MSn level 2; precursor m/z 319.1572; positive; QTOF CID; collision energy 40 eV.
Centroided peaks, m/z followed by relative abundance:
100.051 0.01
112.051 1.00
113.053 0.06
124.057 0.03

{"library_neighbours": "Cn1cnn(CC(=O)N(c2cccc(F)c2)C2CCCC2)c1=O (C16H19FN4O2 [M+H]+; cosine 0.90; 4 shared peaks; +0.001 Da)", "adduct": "[M+H]+", "formula": "C16H19FN4O2", "smiles": "Cn1cnn(CC(=O)N(c2ccc(F)cc2)C2CCCC2)c1=O"}
